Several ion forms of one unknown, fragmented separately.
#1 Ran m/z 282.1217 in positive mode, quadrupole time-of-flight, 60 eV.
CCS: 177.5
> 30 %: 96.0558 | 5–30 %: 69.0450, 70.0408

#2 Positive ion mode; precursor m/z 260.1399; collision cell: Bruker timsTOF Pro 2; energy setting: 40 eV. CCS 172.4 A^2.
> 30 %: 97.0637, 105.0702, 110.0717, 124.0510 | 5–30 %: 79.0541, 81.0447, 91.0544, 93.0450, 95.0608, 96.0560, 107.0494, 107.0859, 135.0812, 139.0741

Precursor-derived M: 259.1325 from 282.1217 as [M+Na]+, 259.1326 from 260.1399 as [M+H]+.
Formula	C14H17N3O2
Fragments	from the [M+Na]+ precursor, 96.0558 C4H6N3+, 69.0450 C3H5N2+
Smiles	Cc1ccc(OCC(=O)Nc2c[nH]nc2C)cc1C
